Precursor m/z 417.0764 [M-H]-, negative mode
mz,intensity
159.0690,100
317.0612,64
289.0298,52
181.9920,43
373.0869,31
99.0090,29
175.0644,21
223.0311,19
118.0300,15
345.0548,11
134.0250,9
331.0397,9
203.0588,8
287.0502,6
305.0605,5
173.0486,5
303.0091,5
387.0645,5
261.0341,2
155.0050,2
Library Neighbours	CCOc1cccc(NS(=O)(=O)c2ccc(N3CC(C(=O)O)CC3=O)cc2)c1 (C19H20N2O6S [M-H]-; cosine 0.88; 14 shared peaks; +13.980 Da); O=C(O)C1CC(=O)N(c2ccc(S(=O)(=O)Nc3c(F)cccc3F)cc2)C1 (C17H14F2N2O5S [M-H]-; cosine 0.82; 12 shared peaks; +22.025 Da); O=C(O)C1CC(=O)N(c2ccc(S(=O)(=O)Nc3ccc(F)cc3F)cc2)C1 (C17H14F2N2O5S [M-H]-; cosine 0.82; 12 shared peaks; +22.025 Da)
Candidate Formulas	C19H18N2O7S (+0.5 ppm), C16H16F2N2O9 (+3.1 ppm), C28H18S2 (-3.1 ppm), C14H20Cl2N8OS (-5.0 ppm), C23H15F5S (+5.3 ppm); 272 CHNOPSFCl formulas within 10 ppm
Formula	C19H18N2O7S
Precursor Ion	C19H17N2O7S-
Smiles	O=C(O)C1CC(=O)N(c2ccc(S(=O)(=O)Nc3ccc4c(c3)OCCO4)cc2)C1
Instrument	Bruker timsTOF Pro 2
Collision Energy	40 eV
Ccs	183.9
